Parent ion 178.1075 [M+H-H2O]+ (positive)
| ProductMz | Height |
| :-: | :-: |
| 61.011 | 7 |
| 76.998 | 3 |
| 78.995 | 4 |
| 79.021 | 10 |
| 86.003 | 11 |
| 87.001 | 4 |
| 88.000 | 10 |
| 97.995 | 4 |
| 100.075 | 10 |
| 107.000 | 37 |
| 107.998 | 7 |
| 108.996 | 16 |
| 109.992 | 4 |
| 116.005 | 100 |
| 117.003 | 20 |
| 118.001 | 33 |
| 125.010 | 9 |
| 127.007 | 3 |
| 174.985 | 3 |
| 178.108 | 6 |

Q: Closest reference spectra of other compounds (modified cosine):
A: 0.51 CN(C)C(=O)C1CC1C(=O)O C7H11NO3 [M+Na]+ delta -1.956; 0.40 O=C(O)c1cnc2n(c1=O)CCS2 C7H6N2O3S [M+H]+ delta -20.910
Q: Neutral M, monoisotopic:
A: 195.1107
Q: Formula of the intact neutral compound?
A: C7H17NO5
Q: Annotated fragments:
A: 100.075 C5H10NO+
Q: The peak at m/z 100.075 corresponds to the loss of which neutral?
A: C2H6O3
Q: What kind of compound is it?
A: Organic oxygen compounds > Organooxygen compounds > Carbohydrates and carbohydrate conjugates
Q: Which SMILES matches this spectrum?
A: CNCC(O)C(O)C(O)C(O)CO
Q: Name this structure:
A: meglumine
Q: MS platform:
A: Orbitrap ID-X
Q: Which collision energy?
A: 30% (normalized)
